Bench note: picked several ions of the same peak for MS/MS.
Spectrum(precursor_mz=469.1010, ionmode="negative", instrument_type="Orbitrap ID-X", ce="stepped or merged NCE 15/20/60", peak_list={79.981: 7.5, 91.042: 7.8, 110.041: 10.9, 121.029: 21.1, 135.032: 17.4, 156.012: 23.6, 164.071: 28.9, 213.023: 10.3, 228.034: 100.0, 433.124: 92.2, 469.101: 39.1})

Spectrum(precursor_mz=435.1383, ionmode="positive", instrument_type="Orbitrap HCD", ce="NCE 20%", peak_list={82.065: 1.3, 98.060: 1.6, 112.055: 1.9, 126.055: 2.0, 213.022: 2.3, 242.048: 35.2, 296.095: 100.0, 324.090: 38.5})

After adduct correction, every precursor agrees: 434.1316 from 469.1010 as [M+Cl]-; 434.1310 from 435.1383 as [M+H]+.
{"formula": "C21H23FN2O5S", "fragments": "from the [M+H]+ precursor, 324.090 C15H18NO5S+, 296.095 C14H18NO4S+, 242.048 C10H12NO4S+", "smiles": "O=C(Nc1ccc(F)cc1)C1CCN(S(=O)(=O)c2cccc(C(=O)OCC)c2)CC1"}
